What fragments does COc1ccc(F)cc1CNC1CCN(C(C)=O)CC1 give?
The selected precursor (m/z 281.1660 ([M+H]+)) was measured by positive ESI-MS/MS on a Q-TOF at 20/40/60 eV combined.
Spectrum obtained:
dominant (over 30%): 109.0452 [C7H6F+]	139.0560 [C8H8FO+]. intermediate (5 to 30%): 83.0297 [C5H4F+]	111.0609 [C7H8F+]	281.1665 [C15H22FN2O2+]. minor (up to 5%): 89.0391 [C7H5+].
Collision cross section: 165.1
